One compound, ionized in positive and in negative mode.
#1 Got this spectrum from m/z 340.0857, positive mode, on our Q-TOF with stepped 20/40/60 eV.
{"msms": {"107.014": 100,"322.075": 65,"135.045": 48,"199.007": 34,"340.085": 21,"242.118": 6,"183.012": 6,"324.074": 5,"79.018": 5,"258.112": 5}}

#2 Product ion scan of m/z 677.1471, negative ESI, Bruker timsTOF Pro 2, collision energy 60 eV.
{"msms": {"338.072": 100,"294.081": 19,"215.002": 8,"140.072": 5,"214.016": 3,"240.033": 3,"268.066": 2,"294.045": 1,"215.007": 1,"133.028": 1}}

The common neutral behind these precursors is 339.0784 from 340.0857 as [M+H]+, 339.0772 from 677.1471 as [2M-H]-.
- Formula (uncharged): C15H17NO6S
- For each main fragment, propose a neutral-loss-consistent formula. from the [2M-H]- precursor, 338.072 C15H16NO6S-, 294.081 C14H16NO4S-, 214.016 C8H8NO4S-, 140.072 C7H10NO2-
- Compound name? 7-(2,3-dihydro-1,4-benzodioxine-5-sulfonyl)-7-azabicyclo[2.2.1]heptane-2-carboxylic acid
- Resolved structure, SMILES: O=C(O)C1CC2CCC1N2S(=O)(=O)c1cccc2c1OCCO2
